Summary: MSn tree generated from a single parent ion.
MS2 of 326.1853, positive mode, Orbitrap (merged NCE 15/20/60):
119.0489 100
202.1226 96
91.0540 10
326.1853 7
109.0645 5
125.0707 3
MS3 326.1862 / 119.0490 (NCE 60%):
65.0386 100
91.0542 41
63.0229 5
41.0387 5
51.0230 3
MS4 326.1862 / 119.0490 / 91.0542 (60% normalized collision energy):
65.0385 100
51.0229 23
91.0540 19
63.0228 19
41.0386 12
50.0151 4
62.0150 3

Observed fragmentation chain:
C19H24N3O2+, minus C11H17N3O gives C8H7O+, minus CO gives C7H7+
- which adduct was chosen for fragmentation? [M+H]+
- What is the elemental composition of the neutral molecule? C19H23N3O2
- Inferred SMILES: O(c1nc(C)cc(C)n1)C1CCCN(C(=O)c2ccccc2C)C1
